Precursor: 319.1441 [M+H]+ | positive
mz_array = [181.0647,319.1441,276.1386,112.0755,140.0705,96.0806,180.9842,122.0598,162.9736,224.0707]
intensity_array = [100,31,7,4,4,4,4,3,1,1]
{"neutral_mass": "318.1368", "candidate_formulas": "C20H18N2O2 (0.0 ppm), C10H16F2N8O2 (+1.2 ppm), C11H24ClFN2O5 (+3.3 ppm), C8H21F2N6O3P (-4.0 ppm); 22 CHNOPSFCl formulas within 5 ppm", "formula": "C20H18N2O2", "fragments": "181.0647 C13H9O+; 122.0598 C7H8NO+; 96.0806 C6H10N+", "groups": "amide, benzene ring", "smiles": "O=C(Nc1onc2c1CCCC2)c1ccc(-c2ccccc2)cc1", "instrument": "Orbitrap ID-X", "collision_energy": "NCE 20"}
